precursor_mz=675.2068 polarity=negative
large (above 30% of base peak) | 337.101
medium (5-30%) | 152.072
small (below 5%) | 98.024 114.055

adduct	[2M-H]-
neutral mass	338.1078
formula	C16H16F2N2O4
fragments	337.101 C16H15F2N2O4-, 152.072 C8H10NO2-, 114.055 C5H8NO2-
smiles	O=C(O)C1CCN(C(=O)C2CC(=O)N(c3ccc(F)cc3F)C2)C1
instrument	Bruker timsTOF Pro 2
collision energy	40 eV
ccs	243.3
